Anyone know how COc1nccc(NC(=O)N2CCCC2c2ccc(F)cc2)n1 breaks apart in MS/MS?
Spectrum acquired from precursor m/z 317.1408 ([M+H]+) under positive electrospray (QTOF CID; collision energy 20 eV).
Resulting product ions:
high [over 30%]: m/z 152.046 [C6H6N3O2+] 166.104 [C10H13FN+] 317.142 [C16H18FN4O2+]
mid [5 to 30%]: m/z 126.067 127.051 149.077 [C10H10F+] 192.083 [C11H11FNO+]
Ion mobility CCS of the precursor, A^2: 170.5
